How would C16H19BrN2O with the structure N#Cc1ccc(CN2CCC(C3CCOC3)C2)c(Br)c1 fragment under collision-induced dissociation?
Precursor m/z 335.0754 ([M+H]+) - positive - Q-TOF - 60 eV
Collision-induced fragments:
80.0520 2
88.0314 9
89.0405 3
105.0693 2
114.0350 28
115.0420 100
166.9490 5
193.9604 98
CCS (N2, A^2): 173.7
